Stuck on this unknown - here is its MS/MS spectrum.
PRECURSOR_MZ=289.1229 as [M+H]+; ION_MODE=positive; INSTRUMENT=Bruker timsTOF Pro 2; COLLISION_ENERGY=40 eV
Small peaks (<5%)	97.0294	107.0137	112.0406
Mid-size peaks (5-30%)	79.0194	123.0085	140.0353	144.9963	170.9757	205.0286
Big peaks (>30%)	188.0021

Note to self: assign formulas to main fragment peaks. 205.0286 C6H9N2O4S+, 188.0021 C6H6NO4S+, 170.9757 C6H3O4S+. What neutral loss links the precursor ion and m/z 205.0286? C6H12. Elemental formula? C12H20N2O4S. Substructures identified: amide; sulfonamide; furan. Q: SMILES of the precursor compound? Cc1oc(C(=O)NC(C)C(C)(C)C)cc1S(N)(=O)=O.
